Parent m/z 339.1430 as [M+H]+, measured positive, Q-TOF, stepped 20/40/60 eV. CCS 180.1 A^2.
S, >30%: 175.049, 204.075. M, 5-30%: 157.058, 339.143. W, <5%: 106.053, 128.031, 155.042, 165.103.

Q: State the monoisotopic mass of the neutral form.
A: 338.1354
Q: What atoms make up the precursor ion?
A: C16H18F3N4O+
Q: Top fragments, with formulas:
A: 204.075 C8H9F3N3+; 175.049 C7H6F3N2+
Q: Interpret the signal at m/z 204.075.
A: C8H9F3N3+
Q: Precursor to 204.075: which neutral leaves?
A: C8H9NO
Q: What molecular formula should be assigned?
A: C16H17F3N4O
Q: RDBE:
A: 9
Q: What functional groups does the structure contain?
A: amide, tertiary amine, benzene ring, pyrazole, trifluoromethyl
Q: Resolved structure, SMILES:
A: O=C(CCN1CCc2[nH]nc(C(F)(F)F)c2C1)Nc1ccccc1
